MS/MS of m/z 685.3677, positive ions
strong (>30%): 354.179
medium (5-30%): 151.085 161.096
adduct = [2M+Na]+
formula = C18H25N3O3
fragments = 354.179 C18H25N3NaO3+, 161.096 C11H13O+, 151.085 C6H12N2NaO+
groups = amide; methoxy; urea; benzene ring; piperidine
smiles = C1(C(NC(=O)N2CCC(C(N)=O)CC2)c2ccc(OC)cc2)CC1
instrument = Bruker timsTOF Pro 2
collision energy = 60 eV
ccs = 253.7
